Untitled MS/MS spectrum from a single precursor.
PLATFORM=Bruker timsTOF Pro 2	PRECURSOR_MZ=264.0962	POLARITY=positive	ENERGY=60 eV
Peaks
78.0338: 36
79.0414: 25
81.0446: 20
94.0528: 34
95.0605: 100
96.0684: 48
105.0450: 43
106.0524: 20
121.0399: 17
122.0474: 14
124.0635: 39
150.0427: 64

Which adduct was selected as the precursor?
[M+H]+
So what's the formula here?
C10H12F3N3O2
Identify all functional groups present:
methoxy; urea; pyridine; trifluoromethyl
Write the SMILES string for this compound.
COc1ncc(C)cc1NC(=O)NCC(F)(F)F
